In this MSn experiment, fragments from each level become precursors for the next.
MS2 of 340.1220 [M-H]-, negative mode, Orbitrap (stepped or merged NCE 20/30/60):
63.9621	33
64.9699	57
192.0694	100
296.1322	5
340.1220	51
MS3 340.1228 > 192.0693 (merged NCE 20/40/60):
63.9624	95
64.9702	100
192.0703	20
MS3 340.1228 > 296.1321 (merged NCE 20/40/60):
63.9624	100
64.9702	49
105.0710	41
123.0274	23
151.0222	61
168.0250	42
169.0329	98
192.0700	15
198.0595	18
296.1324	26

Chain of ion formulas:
C16H22NO5S- -(C9H8O2)-> C7H14NO3S-
C16H22NO5S- -(CO2)-> C15H22NO3S-
Q: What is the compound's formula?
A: C16H23NO5S
Q: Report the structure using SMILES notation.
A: Cc1cc(C(=O)O)cc(S(=O)(=O)N(C)CC2CCCOC2)c1C
